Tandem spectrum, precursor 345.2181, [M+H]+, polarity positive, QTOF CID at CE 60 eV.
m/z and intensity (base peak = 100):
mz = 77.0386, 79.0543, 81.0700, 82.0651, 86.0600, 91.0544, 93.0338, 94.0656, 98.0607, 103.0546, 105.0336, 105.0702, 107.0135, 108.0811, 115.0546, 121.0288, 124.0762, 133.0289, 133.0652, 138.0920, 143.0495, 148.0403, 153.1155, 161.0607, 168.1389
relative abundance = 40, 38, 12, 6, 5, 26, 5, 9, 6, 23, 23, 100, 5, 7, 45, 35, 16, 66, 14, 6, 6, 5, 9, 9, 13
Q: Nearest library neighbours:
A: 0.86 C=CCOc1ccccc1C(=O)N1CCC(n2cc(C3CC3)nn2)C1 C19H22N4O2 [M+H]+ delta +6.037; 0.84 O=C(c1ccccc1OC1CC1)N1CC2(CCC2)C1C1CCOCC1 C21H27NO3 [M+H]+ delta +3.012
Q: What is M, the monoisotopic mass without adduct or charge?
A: 344.2100
Q: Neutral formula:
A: C20H28N2O3
Q: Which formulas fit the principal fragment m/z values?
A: 133.0289 C8H5O2+; 121.0288 C7H5O2+; 115.0546 C9H7+; 105.0702 C8H9+; 105.0336 C7H5O+; 91.0544 C7H7+; 79.0543 C6H7+; 77.0386 C6H5+
Q: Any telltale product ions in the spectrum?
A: 105.0336 = benzoyl; 77.0386 = phenyl
Q: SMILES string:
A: C=CCOc1ccccc1C(=O)NC1CC(N2CCOCC2)C1(C)C
